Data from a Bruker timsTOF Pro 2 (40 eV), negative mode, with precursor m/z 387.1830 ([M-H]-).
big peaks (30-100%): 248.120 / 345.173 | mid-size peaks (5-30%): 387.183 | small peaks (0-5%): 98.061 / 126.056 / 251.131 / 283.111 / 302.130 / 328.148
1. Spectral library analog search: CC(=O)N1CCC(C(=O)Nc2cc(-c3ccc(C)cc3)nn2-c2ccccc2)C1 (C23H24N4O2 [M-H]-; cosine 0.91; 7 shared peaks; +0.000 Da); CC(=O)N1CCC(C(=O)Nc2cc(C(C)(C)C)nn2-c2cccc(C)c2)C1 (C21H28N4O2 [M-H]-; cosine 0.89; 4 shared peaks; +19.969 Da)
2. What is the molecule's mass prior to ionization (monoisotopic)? 388.1899
3. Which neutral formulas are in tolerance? C23H24N4O2 (+0.9 ppm), C18H25ClN8 (+3.1 ppm), C15H28F4N4OS (-4.4 ppm); 87 CHNOPSFCl formulas within 10 ppm
4. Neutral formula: C23H24N4O2
5. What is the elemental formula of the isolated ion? C23H23N4O2-
6. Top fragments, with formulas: 345.173 C21H21N4O-, 251.131 C15H15N4-, 248.120 C16H14N3-
7. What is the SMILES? CC(=O)N1CCC(C(=O)Nc2cc(-c3cccc(C)c3)nn2-c2ccccc2)C1
